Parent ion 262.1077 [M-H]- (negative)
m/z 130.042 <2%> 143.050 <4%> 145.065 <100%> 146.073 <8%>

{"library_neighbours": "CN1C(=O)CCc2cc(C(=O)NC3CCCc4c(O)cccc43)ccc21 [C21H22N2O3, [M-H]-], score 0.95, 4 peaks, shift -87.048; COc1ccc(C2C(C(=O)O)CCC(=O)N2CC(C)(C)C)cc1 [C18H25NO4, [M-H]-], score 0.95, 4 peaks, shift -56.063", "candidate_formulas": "C9H18ClN5O2 (+0.3 ppm), C12H19F2NOS (-2.1 ppm), C14H17NO4 (-3.0 ppm), C5H16F3N7S (+3.7 ppm); 8 CHNOPSFCl formulas within 5 ppm", "formula": "C14H17NO4", "name": "2-(4-methoxyphenyl)-1-methyl-6-oxopiperidine-3-carboxylic acid", "smiles": "COc1ccc(C2C(C(=O)O)CCC(=O)N2C)cc1", "instrument": "Orbitrap ID-X", "collision_energy": "60% (normalized)"}
